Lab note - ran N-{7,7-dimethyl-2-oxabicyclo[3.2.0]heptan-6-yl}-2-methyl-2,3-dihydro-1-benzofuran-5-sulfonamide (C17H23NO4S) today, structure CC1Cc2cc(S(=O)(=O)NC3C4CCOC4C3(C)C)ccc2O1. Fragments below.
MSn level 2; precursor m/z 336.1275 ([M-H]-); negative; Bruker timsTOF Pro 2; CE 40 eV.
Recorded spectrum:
m/z:149.0616, y:11 / m/z:197.0299, y:100 / m/z:266.0837, y:20
